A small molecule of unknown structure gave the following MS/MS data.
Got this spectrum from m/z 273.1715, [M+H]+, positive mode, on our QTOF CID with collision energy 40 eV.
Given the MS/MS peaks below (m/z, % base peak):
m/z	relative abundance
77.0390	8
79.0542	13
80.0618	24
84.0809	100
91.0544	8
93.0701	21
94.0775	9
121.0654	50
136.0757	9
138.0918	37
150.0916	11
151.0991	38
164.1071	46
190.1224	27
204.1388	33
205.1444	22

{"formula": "C15H20N4O", "smiles": "C1CCC(Cn2ccnn2)N1C(=O)C1CC2C=CC1C2"}
